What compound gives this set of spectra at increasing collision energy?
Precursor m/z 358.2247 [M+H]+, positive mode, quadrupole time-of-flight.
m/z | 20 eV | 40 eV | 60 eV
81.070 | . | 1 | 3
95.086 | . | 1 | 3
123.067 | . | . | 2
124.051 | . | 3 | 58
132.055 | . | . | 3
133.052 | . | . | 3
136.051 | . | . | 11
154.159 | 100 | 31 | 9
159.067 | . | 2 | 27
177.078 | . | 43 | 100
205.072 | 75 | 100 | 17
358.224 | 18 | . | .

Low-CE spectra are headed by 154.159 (C10H20N+); high-CE spectra are headed by 177.078 (C8H9N4O+).
{"fragments": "205.072 C9H9N4O2+; 177.078 C8H9N4O+; 159.067 C8H7N4+; 154.159 C10H20N+", "formula": "C19H27N5O2", "smiles": "Cn1ncc2c(=O)[nH]c(CCC(=O)N3CCC(C4CCCCC4)C3)nc21"}
